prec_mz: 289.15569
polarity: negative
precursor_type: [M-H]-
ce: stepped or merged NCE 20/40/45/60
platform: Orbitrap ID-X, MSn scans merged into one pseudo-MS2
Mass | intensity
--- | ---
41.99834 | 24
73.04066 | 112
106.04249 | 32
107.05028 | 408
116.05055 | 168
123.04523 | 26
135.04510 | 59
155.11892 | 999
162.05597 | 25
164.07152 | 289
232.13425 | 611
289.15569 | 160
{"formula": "C16H22N2O3", "groups": "amide; phenol; benzene ring", "smiles": "Cc1ccc(O)c(C(=O)NCC(=O)NC2CCCCC2)c1"}
